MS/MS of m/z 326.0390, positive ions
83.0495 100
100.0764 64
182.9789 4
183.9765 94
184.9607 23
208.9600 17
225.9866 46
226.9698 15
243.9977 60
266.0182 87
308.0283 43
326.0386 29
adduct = [M+H]+
formula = C14H16BrNO3
neutral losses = C2H4O2 (acetic acid) to 266.0182
smiles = CC1CC1C(=O)NC(CC(=O)O)c1cccc(Br)c1
instrument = Bruker timsTOF Pro 2
collision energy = 20 eV
ccs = 170.0
